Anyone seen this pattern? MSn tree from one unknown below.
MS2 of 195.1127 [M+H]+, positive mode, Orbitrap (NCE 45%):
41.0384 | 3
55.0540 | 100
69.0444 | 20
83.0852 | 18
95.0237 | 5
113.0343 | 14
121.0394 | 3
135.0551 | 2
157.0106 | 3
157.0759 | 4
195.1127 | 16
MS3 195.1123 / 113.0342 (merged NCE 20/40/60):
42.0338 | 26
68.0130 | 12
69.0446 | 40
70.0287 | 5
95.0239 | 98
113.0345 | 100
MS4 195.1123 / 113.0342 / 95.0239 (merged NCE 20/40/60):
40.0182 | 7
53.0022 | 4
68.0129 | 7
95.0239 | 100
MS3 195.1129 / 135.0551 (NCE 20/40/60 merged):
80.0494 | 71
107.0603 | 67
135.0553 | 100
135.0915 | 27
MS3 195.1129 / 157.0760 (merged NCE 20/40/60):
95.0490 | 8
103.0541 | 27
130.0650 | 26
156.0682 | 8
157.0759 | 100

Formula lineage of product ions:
C10H15N2O2+, minus C6H10 gives C4H5N2O2+, minus H2O gives C4H3N2O+
C10H15N2O2+, minus C3H8O gives C7H7N2O+
C10H15N2O2+, minus H6O2 gives C10H9N2+
Assigned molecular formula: C10H14N2O2. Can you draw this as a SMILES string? [nH]1ncc(C(=O)O)c1C1CCCCC1.
